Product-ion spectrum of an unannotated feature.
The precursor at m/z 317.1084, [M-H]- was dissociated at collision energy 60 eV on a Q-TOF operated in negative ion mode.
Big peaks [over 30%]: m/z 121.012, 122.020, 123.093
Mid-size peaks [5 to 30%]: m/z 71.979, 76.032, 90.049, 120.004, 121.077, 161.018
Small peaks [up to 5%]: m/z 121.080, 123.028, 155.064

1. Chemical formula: C15H18N4O2S
2. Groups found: carboxylic acid, thioether, benzene ring
3. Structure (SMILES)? O=C(O)c1ccc(CSc2nnnn2C2CCCCC2)cc1
4. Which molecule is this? 4-{[(1-cyclohexyl-1H-1,2,3,4-tetrazol-5-yl)sulfanyl]methyl}benzoic acid
